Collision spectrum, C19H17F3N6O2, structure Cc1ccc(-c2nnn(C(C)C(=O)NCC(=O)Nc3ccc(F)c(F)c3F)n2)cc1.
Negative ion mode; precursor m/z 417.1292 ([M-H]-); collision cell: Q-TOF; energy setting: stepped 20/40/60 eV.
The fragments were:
**+++ (over 30%)** 132.082; 146.023 [C6H3F3N-]; 154.012; 159.068 [C8H7N4-]; 213.028 [C9H4F3N2O-]; 285.085; 305.091; 417.131 [C19H16F3N6O2-]
**++ (5 to 30%)** 131.062; 149.072; 156.027 [C7H4F2NO-]; 167.019; 172.001 [C7HF3NO-]; 183.038 [C8H5F2N2O-]; 186.017 [C8H3F3NO-]; 193.022 [C9H3F2N2O-]; 229.023 [C9H4F3N2O2-]; 251.051; 389.123
CCS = 197.2
